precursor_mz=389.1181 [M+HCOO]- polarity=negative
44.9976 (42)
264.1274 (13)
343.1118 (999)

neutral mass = 344.1195
candidate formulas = C10H19ClF6N4 (-1.0 ppm), C18H20N2O3S (+1.3 ppm), C13H27Cl2N2O2P (+3.4 ppm), C17H25ClO3S (-4.1 ppm); 41 CHNOPSFCl formulas within 5 ppm
formula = C18H20N2O3S
smiles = CCc1ccc(NC(=O)c2ccc3c(c2)CCN3S(C)(=O)=O)cc1
name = N-(4-ethylphenyl)-1-(methylsulfonyl)-5-indolinecarboxamide
instrument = Orbitrap ID-X
collision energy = NCE 15
